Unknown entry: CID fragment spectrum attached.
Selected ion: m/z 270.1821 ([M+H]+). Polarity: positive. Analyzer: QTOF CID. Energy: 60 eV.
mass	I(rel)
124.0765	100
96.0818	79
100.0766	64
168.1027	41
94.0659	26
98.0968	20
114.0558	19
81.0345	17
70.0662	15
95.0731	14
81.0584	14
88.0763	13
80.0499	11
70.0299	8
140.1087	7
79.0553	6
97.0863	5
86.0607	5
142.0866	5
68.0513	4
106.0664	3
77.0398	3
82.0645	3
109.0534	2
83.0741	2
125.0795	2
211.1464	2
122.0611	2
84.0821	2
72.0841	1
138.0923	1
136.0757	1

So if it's [M+H]+, the molecule itself is 270.1821 - 1.0073 = 269.1748 Da.
Neutral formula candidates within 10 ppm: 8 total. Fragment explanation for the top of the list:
C13H23N3O3 +3.3 ppm, 98%
C11H20FN7 -5.9 ppm, 77%
C7H24N7O2P +7.1 ppm, 42%
The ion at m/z 168.1027 discriminates the candidates: C13H23N3O3 gives C9H14NO2+, while C11H20FN7 offers no subformula.
The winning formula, C13H23N3O3, shows a +3.3 ppm deviation and RDBE 4.
Top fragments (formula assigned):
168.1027 C9H14NO2+, loss of C4H10N2O
124.0765 C7H10NO+, loss of C6H14N2O2
114.0558 C5H8NO2+, loss of C8H16N2O
100.0766 C5H10NO+, loss of C8H14N2O2; methylene-morpholinium
98.0968 C6H12N+, loss of C7H12N2O3
96.0818 C6H10N+, loss of C7H14N2O3
94.0659 C6H8N+, loss of C7H16N2O3
Substructures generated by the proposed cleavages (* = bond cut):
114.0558 *C(=O)N1CCOCC1
98.0968 *CN1CCCC(*)C1
96.0818 *CN1CCCC(*)C1
94.0659 *CN1CCCC(*)C1
Candidate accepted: CNC(=O)CN1CCCC(C(=O)N2CCOCC2)C1, C13H23N3O3.
